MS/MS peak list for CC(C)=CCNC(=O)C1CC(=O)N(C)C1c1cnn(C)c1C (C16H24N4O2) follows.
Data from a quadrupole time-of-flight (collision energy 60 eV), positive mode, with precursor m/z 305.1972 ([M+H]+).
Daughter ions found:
70.0652 22
94.0655 40
97.0762 71
98.0604 54
107.0607 42
108.0808 34
119.0611 31
120.0686 27
123.0550 24
133.0766 53
135.0917 100
138.1033 24
CCS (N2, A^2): 185.4
